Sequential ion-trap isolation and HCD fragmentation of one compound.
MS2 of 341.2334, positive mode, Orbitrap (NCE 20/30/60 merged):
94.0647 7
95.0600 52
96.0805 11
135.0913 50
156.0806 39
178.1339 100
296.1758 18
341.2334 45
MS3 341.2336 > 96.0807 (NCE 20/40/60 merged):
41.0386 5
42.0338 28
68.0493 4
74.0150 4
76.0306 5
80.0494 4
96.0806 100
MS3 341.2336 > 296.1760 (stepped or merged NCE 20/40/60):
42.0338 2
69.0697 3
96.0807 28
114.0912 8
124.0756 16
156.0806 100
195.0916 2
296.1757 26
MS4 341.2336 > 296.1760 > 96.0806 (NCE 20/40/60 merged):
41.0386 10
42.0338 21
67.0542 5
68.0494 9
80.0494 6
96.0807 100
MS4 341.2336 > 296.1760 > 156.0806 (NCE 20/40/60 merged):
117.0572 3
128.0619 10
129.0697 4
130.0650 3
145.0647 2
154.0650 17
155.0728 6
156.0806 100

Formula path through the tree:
C20H29N4O+ -(C14H19N3O)-> C6H10N+
C20H29N4O+ -(C2H7N)-> C18H22N3O+ -(C12H12N2O)-> C6H10N+
C20H29N4O+ -(C2H7N)-> C18H22N3O+ -(C7H12N2O)-> C11H10N+
Which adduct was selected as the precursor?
[M+H]+
What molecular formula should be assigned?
C20H28N4O
Give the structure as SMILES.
CC(C)c1ccccc1NC(=O)CN1CCC(Cc2cnn(C)c2)C1
